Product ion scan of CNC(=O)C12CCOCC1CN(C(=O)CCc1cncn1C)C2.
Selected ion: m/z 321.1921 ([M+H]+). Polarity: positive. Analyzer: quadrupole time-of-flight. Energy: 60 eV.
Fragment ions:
68.051 = 34 C4H6N+ | 82.065 = 35 C5H8N+ | 83.061 = 46 C4H7N2+ | 95.061 = 999 C5H7N2+ | 97.066 = 65 C6H9O+ | 109.077 = 214 C6H9N2+ | 126.092 = 150 C7H12NO+ | 137.071 = 171 C7H9N2O+.
CCS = 174.8
